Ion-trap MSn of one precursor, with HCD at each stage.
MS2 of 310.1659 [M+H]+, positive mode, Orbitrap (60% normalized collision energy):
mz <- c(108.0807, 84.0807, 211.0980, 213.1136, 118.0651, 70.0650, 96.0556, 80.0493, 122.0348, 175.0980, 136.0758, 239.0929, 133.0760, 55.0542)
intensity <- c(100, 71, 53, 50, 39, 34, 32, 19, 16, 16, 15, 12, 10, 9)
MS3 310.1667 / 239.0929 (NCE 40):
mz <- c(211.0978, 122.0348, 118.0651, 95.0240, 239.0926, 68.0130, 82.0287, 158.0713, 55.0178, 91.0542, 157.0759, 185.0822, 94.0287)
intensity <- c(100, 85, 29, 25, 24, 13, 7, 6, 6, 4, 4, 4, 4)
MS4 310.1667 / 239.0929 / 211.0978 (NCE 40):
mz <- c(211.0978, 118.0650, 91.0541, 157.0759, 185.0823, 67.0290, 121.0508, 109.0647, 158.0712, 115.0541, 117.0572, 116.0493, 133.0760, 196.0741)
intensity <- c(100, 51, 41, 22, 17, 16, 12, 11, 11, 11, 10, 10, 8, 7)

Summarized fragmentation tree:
C17H20N5O+, minus C4H9N gives C13H11N4O+, minus CO gives C12H11N4+
{"formula": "C17H19N5O", "name": "2-(3-METHYLPHENYL)-5-[(PYRROLIDIN-1-YL)METHYL]-4H,7H-[1,2,4]TRIAZOLO[1,5-A]PYRIMIDIN-7-ONE", "smiles": "Cc1cccc(-c2nc3nc(CN4CCCC4)cc(=O)n3[nH]2)c1"}
